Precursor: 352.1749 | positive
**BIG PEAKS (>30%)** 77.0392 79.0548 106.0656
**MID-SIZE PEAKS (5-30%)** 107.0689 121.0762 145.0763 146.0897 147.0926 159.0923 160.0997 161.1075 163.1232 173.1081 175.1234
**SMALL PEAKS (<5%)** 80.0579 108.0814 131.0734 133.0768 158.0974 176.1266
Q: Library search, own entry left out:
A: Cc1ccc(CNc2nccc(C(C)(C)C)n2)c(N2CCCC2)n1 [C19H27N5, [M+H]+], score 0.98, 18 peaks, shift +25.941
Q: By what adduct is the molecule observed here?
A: [M+H]+
Q: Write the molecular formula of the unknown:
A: C17H20F3N5
Q: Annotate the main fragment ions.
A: 175.1234 C11H15N2+; 106.0656 C7H8N+; 77.0392 C6H5+
Q: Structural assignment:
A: Cc1cc(C(F)(F)F)nc(NCc2ccc(C)nc2N2CCCC2)n1
Q: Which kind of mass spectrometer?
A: Bruker timsTOF Pro 2
Q: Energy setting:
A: 60 eV
Q: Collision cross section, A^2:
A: 175.6
